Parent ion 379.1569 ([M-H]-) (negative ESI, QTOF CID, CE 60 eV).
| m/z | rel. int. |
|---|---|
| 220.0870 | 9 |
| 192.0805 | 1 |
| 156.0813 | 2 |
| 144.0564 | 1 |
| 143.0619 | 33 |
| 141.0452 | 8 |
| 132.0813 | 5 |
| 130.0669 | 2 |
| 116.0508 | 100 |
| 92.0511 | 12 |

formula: C24H20N4O
smiles: O=C(Nc1ccc2c(c1)CCC2)c1cn(-c2ccccc2)nc1-c1cccnc1
